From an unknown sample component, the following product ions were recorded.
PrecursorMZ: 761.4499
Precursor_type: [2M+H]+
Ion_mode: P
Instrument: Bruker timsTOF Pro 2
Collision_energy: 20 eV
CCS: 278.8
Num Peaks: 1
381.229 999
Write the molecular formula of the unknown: C22H28N4O2. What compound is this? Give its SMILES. COc1ccc2[nH]cc(C3CCN(C(=O)c4cnn(C(C)C)c4C)CC3)c2c1.
